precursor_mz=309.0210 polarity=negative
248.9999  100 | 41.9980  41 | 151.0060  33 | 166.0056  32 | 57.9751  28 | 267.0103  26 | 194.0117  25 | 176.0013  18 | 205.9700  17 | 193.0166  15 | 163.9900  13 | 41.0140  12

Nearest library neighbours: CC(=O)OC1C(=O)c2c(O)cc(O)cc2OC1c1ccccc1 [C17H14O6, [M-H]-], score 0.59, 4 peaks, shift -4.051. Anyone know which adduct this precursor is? [M-H]-. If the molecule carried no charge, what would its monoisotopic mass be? 310.0291. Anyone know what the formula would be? C12H11ClN4O2S. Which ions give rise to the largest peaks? 267.0103 C10H8ClN4OS-, 248.9999 C10H6ClN4S-, 176.0013 C8H3ClN3-, 166.0056 C8H5ClNO-, 41.9980 CNO-. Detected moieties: amide; thioether; benzene ring; aryl chloride. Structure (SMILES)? CSc1nc(=O)c(-c2cc(Cl)ccc2NC(C)=O)n[nH]1. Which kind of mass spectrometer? Orbitrap ID-X. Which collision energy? NCE 60%.
